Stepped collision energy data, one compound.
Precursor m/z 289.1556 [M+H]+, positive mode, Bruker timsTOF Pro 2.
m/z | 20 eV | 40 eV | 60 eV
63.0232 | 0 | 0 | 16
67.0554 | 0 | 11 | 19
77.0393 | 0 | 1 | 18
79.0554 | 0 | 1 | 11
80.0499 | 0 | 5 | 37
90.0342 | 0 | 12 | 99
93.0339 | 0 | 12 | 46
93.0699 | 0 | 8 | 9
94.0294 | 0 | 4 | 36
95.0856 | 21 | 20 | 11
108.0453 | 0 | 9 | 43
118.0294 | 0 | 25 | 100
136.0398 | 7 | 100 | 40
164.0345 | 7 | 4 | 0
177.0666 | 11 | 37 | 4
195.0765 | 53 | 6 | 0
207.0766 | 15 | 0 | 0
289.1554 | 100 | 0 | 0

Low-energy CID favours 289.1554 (C16H21N2O3+), whereas high-energy CID favours 118.0294 (C7H4NO+).
{"formula": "C16H20N2O3", "smiles": "Cc1nc(C(=O)N(C)CC2CC=CCC2)ccc1C(=O)O"}
